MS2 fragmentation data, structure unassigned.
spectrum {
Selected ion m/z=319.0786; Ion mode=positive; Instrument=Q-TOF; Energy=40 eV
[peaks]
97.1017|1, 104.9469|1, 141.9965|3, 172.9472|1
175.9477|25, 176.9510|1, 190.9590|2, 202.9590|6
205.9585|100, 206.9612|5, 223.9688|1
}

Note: [M+H]+ assumed; M = 319.0786 - 1.0073 = 318.0713 Da.
Exam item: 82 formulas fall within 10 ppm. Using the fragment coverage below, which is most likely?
C11H16FN4O2PS -0.7 ppm, 94%
C12H18N2O4S2 +1.6 ppm, 95%
C9H19FN2O5S2 -1.9 ppm, 94%
C9H14ClF3N4O3 +2.1 ppm, 93%
Result: C12H18N2O4S2 explains the most MS/MS signal at +1.6 ppm, RDBE 5.
Assigned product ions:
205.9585 C5H4NO4S2+, loss of C7H15N
202.9590 C5H3N2O3S2+, loss of C7H16O
175.9477 C4H2NO3S2+, loss of C8H17NO
141.9965 C5H4NO2S+, loss of C7H15NO2S
Interpreted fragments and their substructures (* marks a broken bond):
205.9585 *S(=O)(=O)c1csnc1C(=O)OC
175.9477 *C(=O)c1nscc1S(*)(=O)=O
141.9965 *c1csnc1C(=O)OC
The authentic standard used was methyl 4-[(2-ethyl-3-methylpyrrolidin-1-yl)sulfonyl]-1,2-thiazole-3-carboxylate, C12H18N2O4S2, SMILES CCC1C(C)CCN1S(=O)(=O)c1csnc1C(=O)OC.
